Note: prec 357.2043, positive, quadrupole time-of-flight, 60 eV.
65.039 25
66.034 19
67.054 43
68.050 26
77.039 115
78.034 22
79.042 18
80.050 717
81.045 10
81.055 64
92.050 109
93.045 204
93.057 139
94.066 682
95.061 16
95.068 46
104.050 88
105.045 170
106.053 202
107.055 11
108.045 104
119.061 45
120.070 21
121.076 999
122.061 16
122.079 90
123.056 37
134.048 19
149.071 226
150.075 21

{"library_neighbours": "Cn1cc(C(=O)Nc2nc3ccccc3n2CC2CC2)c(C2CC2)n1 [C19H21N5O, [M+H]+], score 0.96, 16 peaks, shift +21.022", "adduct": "[M+H]+", "neutral_mass": "356.1961", "formula": "C18H24N6O2", "smiles": "CN(C)c1nc(O)cc(C2CCN(C(=O)c3cn(C)nc3C3CC3)C2)n1"}
